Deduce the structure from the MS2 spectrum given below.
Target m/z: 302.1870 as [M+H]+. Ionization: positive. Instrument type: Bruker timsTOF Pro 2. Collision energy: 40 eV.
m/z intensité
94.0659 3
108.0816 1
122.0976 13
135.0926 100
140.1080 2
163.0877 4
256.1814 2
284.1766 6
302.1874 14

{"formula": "C17H23N3O2", "smiles": "Cn1cc2c(n1)CCCC2C(=O)N1CC2CC3CC2C1C3O"}
